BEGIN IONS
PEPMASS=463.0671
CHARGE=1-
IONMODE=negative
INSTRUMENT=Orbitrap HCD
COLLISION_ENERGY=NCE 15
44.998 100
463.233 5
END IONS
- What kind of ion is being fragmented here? [M+HCOO]-
- Elemental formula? C19H10F4N4O3
- Which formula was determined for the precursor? C20H11F4N4O5-
- Total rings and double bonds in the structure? 15
- Suggested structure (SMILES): O=c1ccn(-c2cccc(F)c2)nc1-c1nc(-c2ccc(OC(F)(F)F)cc2)no1
